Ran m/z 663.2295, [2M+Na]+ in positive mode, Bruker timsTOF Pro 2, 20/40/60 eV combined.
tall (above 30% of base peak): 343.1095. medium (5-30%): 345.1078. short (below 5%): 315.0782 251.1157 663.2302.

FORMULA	C16H20N2O3S
NAME	2-(3-{11-azatricyclo[6.2.1.0,2,7]undeca-2,4,6-trien-11-yl}-3-oxopropyl)-1lambda6,2-thiazolidine-1,1-dione
SMILES	O=C(CCN1CCCS1(=O)=O)N1C2CCC1c1ccccc12
